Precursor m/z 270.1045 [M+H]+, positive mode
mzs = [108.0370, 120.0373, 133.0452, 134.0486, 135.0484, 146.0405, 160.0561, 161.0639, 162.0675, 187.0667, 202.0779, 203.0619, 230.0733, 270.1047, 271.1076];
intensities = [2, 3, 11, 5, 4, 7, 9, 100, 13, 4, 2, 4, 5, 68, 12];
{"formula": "C15H12FN3O", "fragments": "230.0733 C12H9FN3O+; 161.0639 C10H8FN+; 160.0561 C10H7FN+; 146.0405 C9H5FN+", "smiles": "Cc1cc(-c2nc(C3CC3)no2)c2ccc(F)cc2n1", "instrument": "Bruker timsTOF Pro 2", "collision_energy": "20/40/60 eV combined", "ccs": "161.7"}
